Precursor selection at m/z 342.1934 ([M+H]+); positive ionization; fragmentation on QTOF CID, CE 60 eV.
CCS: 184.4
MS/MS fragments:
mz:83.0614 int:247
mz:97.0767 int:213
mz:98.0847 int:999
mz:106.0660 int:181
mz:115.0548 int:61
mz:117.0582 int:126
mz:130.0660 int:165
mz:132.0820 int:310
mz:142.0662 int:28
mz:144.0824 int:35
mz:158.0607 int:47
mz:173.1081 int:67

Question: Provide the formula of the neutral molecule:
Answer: C18H23N5O2
Question: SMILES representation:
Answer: Cc1nc(CN2CCN(C3CCc4ccccc4NC3=O)CC2)no1
